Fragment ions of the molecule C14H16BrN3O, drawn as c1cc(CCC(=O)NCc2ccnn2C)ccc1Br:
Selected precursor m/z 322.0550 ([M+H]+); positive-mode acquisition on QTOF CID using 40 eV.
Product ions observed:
+++ (30-100%): 95.061 [C5H7N2+]
++ (5-30%): 83.061 [C4H7N2+]; 168.965 [C7H6Br+]
+ (0-5%): 182.981 [C8H8Br+]; 104.063 [C8H8+]
